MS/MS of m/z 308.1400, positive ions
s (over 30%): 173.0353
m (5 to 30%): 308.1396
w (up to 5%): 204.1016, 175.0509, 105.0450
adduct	[M+H]+
formula	C18H17N3O2
fragments	173.0353 C9H5N2O2+
name	N-(3,5-dimethylphenyl)-N-methyl-4-oxo-4H-pyrido[1,2-a]pyrimidine-3-carboxamide
smiles	c12ccccn1c(=O)c(C(=O)N(C)c1cc(C)cc(C)c1)cn2
instrument	Bruker timsTOF Pro 2
collision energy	20 eV
ccs	171.2
